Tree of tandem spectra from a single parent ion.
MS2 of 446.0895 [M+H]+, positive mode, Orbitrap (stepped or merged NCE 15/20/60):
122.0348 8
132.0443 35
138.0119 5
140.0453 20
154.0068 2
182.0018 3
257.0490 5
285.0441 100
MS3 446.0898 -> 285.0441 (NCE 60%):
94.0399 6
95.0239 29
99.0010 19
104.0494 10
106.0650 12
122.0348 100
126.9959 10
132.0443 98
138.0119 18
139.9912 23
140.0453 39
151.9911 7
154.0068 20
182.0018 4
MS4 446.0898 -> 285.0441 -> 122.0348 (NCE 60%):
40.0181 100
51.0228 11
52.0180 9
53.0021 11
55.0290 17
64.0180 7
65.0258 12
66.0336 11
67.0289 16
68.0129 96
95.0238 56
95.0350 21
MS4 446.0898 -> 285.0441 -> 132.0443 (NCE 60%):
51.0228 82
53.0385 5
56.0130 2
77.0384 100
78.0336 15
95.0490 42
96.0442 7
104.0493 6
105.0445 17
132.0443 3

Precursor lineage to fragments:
C20H15F3N5O2S+ -(C7H6F3N)-> C13H9N4O2S+ -(C5H3N3OS)-> C8H6NO+
Candidate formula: C20H14F3N5O2S
Putative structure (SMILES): O=C(CSc1nc2[nH]ncc2c(=O)n1-c1ccccc1)Nc1cccc(C(F)(F)F)c1
